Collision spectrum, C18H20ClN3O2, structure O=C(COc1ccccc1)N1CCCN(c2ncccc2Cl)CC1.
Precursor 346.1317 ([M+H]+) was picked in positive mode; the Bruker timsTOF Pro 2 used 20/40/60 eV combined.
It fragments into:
intense, over 30%: 346.133. moderate, 5 to 30%: 77.040 99.069 107.050 111.996 141.023 155.038 167.038 169.054 181.054 192.103 212.096. faint, up to 5%: 153.023 210.081 218.126.
Ion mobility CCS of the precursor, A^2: 170.5
